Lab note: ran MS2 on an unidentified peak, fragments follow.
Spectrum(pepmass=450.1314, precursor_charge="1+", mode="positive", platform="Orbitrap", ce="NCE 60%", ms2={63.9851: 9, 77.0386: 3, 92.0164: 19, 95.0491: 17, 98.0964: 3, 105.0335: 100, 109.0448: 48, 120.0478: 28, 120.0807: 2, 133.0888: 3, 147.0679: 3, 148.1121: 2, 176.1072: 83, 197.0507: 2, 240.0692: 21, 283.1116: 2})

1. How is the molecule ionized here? [M+H]+
2. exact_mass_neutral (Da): 449.1243
3. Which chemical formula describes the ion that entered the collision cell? C21H25FN3O3S2+
4. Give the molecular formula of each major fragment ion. 120.0478 C4H10NOS+; 109.0448 C7H6F+; 105.0335 C7H5O+
5. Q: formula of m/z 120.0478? C4H10NOS+
6. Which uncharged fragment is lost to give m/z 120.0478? C17H15FN2O2S
7. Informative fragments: 109.0448 = fluorobenzyl; 105.0335 = benzoyl; 77.0386 = phenyl
8. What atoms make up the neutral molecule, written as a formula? C21H24FN3O3S2
9. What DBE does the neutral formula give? 11
10. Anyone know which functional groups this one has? amide; sulfonamide; thioether; benzene ring; aryl fluoride
11. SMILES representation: CCN(CC)S(=O)(=O)c1ccc(C(=O)N2CCN=C2SCc2cccc(F)c2)cc1
